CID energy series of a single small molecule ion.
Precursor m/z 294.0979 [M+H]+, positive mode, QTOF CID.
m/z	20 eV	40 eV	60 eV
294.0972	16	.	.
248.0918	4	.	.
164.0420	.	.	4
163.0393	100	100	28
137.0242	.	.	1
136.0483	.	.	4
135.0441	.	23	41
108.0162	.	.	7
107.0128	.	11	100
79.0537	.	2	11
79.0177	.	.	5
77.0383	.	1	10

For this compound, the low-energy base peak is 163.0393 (C9H7O3+) and the high-energy base peak is 107.0128 (C6H3O2+).
Question: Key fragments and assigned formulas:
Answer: 163.0393 C9H7O3+; 135.0441 C8H7O2+; 107.0128 C6H3O2+; 79.0537 C6H7+
Question: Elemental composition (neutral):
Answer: C14H15NO6
Question: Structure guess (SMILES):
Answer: O=C(O)C1CN(C(=O)c2ccc3c(c2)OCCO3)CCO1
Question: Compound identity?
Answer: 4-(2,3-dihydro-1,4-benzodioxine-6-carbonyl)morpholine-2-carboxylic acid
